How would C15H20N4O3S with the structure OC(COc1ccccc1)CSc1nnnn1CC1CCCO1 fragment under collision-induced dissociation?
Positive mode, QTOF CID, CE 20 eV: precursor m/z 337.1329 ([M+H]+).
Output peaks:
Peak m/z:
85.0648,105.0703,133.0653,187.0648,243.0916,294.1156,319.1229,337.1331
intensity:
20,7,43,8,15,11,7,100
